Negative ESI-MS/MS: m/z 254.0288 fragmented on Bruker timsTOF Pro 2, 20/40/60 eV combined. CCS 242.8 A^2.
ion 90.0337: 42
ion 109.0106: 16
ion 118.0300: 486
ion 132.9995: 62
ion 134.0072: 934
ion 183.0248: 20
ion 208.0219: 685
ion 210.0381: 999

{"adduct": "[M-H]-", "neutral_mass": "255.0354", "candidate_formulas": "C6H11ClFN5OS (+1.5 ppm), C14H9NO2S (+2.7 ppm), C6H13N3O4S2 (+5.2 ppm), C9H10ClN5S (+6.0 ppm), C8H11F2NO4S (-6.3 ppm); 24 CHNOPSFCl formulas within 10 ppm", "formula": "C14H9NO2S", "fragments": "210.0381 C13H8NS-, 208.0219 C13H6NS-, 134.0072 C7H4NS-, 132.9995 C7H3NS-", "name": "2-[(2-cyanophenyl)sulfanyl]benzoic acid", "smiles": "c1ccc(Sc2ccccc2C(=O)O)c(C#N)c1"}
